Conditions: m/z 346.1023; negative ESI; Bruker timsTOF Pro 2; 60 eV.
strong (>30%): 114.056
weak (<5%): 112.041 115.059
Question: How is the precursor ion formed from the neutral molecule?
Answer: [M-H]-
Question: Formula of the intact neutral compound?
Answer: C14H16F3N3O4
Question: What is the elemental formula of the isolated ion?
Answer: C14H15F3N3O4-
Question: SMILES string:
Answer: O=C(O)C1CCN(C(=O)NCc2cccc(OCC(F)(F)F)n2)C1
